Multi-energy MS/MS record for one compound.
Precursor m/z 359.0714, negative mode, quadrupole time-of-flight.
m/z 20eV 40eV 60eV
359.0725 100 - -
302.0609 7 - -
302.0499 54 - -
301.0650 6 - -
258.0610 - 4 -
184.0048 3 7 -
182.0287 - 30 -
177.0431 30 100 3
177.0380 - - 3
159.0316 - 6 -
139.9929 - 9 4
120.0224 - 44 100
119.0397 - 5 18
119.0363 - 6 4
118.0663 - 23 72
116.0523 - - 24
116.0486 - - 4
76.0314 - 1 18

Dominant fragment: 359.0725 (C17H15N2O5S-) at low energy, 120.0224 (C7H4O2-) at high energy.
The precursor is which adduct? [M-H]-
Which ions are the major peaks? 302.0499 C15H12NO4S-; 182.0287 C8H8NO2S-; 177.0431 C9H7NO3-; 120.0224 C7H4O2-; 118.0663 C8H8N-; 76.0314 C6H4-
Formula: C17H16N2O5S
Identify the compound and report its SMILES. NC(=O)COC(=O)c1cccc(S(=O)(=O)N2CCc3ccccc32)c1
Name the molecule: carbamoylmethyl 3-(2,3-dihydro-1H-indole-1-sulfonyl)benzoate
